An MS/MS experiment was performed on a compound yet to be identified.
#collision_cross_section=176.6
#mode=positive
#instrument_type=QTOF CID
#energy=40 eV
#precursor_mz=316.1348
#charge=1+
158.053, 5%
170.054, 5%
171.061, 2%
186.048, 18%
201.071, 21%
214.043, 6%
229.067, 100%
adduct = [M+H]+
formula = C18H18FNO3
smiles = COc1ccc(-c2ccc(C(=O)N3CCOCC3)c(F)c2)cc1
